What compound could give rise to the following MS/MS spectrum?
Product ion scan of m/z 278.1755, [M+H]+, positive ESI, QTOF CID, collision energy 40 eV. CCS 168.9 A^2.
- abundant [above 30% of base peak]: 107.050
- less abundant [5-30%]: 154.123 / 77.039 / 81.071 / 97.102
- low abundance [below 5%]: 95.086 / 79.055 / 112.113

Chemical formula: C16H23NO3
Putative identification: 2-[(1S,2R)-2-hydroxycyclohexyl]-N-[(4-hydroxyphenyl)methyl]-N-methylacetamide
Suggested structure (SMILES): CN(Cc1ccc(O)cc1)C(=O)CC1CCCCC1O
